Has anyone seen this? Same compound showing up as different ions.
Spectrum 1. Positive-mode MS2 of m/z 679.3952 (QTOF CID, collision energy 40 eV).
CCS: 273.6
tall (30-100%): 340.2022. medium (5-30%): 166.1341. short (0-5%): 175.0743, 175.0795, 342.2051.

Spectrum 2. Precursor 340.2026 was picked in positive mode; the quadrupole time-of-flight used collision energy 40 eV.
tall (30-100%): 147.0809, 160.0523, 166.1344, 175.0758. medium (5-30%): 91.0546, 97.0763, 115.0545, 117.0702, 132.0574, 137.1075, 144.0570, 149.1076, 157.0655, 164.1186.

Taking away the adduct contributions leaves 339.1940 from 679.3952 as [2M+H]+, 339.1953 from 340.2026 as [M+H]+.
1. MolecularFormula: C20H25N3O2
2. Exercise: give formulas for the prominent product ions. from the [2M+H]+ precursor, 340.2022 C20H26N3O2+, 166.1341 C9H16N3+
3. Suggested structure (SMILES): O(C)c1ccccc1C1CC1C(=O)N1CCCC(c2cc(C)[nH]n2)C1
